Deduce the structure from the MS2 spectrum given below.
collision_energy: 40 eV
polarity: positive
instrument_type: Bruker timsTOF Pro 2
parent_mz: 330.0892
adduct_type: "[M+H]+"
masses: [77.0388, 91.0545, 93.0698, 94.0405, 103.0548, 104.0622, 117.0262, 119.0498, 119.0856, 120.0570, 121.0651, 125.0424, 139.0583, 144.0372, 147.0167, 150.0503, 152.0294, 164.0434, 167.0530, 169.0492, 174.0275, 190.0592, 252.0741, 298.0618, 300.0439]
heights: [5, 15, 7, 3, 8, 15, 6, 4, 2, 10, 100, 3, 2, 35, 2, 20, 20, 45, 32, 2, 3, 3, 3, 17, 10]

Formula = C14H14F3N3OS
Smiles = CC(Nc1nccc(C(F)(F)F)n1)c1ccc(S(C)=O)cc1
